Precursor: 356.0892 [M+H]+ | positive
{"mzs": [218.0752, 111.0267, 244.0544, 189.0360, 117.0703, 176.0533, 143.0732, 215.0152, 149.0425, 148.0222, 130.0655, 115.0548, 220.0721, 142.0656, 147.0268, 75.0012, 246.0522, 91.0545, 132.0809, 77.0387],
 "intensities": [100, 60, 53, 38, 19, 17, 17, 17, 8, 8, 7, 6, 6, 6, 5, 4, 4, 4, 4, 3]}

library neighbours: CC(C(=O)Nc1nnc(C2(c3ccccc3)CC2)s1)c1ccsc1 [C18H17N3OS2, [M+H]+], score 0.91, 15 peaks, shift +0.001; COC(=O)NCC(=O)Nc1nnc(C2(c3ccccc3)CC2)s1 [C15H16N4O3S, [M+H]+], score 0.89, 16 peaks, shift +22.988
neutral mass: 355.0813
formula: C18H17N3OS2
smiles: CC(C(=O)Nc1nnc(C2(c3ccccc3)CC2)s1)c1cccs1
instrument: Bruker timsTOF Pro 2
collision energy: 40 eV
ccs: 185.8
